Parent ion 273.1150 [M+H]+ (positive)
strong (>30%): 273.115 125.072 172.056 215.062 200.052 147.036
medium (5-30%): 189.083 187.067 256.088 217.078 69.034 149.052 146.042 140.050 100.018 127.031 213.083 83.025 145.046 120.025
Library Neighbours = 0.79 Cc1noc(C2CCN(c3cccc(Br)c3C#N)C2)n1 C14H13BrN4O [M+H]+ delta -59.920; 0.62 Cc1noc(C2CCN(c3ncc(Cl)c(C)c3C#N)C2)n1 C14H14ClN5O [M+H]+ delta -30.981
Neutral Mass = 272.1073
Formula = C14H13FN4O
Precursor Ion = C14H14FN4O+
Fragments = 256.088 C14H11FN3O+; 217.078 C12H10FN2O+; 215.062 C12H8FN2O+; 189.083 C11H10FN2+; 187.067 C11H8FN2+; 172.056 C11H7FN+; 147.036 C8H4FN2+; 125.072 C6H9N2O+
Neutral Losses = H3N (ammonia) to 256.088
Smiles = c1(C)noc(C2CCN(c3cccc(F)c3C#N)C2)n1
Name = 2-fluoro-6-[3-(3-methyl-1,2,4-oxadiazol-5-yl)pyrrolidin-1-yl]benzonitrile
Instrument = Bruker timsTOF Pro 2
Collision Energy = 20/40/60 eV combined
Ccs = 154.5
